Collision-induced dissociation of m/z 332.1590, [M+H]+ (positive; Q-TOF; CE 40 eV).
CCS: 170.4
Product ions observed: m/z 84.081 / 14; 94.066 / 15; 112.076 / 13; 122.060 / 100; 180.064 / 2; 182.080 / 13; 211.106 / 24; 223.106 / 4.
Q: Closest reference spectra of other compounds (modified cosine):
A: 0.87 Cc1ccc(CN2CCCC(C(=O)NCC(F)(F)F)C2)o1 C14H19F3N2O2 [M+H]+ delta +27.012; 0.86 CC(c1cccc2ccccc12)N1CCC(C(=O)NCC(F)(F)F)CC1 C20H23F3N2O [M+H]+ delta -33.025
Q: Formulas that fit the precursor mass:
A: C10H26FN5O2S2 (+1.6 ppm), C15H20F3N3O2 (+2.9 ppm), C10H21ClF3N7 (+5.5 ppm), C10H27ClN5O3P (-6.9 ppm), C18H17N7 (-8.5 ppm); 43 CHNOPSFCl formulas within 10 ppm
Q: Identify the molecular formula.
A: C15H20F3N3O2
Q: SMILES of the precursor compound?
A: Cc1ccc(O)c(CN2CCCC(C(=O)NCC(F)(F)F)C2)n1
